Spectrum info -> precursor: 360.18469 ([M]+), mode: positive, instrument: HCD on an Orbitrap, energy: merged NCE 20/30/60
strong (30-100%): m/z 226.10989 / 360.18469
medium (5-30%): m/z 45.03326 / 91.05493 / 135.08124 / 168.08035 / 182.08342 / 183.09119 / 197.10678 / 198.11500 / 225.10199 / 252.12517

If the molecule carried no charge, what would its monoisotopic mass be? 360.1849. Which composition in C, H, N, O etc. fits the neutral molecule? C20H25FN2O3. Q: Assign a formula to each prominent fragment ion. 226.10989 C14H14N2O+; 91.05493 C4H8FO+; 45.03326 C2H5O+. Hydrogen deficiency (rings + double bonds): 9. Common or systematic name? Flobetapir. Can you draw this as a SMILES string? CNc1ccc(C=Cc2ccc(OCCOCCOCCF)nc2)cc1.
